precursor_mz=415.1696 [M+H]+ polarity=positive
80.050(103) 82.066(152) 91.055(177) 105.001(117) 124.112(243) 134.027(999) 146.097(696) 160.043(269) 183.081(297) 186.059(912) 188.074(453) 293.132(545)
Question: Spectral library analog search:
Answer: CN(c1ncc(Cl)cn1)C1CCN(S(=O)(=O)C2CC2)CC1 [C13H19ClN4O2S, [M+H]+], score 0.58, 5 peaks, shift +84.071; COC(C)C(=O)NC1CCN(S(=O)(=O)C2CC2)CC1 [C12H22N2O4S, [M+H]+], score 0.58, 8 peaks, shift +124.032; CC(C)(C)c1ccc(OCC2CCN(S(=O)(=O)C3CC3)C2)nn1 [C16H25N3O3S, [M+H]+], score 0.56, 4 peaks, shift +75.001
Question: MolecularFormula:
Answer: C22H26N2O4S
Question: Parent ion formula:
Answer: C22H27N2O4S+
Question: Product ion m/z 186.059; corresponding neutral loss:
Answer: C14H15NO2
Question: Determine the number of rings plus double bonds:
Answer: 11
Question: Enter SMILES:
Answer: O=C(NC1CCN(S(=O)(=O)C2CC2)CC1)C(Oc1ccccc1)c1ccccc1
Question: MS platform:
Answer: Bruker timsTOF Pro 2
Question: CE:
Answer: 40 eV
Question: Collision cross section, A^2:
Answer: 196.1
